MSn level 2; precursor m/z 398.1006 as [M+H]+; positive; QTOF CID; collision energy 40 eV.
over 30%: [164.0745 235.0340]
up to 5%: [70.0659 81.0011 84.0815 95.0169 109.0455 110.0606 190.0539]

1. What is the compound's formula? C17H20FN3O3S2
2. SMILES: CS(=O)(=O)CC1CCCN1C(=O)Nc1ncc(Cc2ccc(F)cc2)s1
